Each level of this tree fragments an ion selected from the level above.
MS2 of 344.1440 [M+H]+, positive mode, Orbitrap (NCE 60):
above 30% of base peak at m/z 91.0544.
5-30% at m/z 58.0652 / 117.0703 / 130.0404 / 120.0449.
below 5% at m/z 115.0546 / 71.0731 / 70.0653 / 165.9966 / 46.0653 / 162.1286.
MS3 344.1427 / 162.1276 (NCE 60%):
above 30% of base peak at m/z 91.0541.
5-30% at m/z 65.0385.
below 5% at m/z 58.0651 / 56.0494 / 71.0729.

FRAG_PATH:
C18H22N3O2S+, minus C7H6N2O2S gives C11H16N+
1. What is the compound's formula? C18H21N3O2S
2. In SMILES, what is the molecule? CN(C)CC(Cc1ccccc1)NS(=O)(=O)c1ccc(C#N)cc1
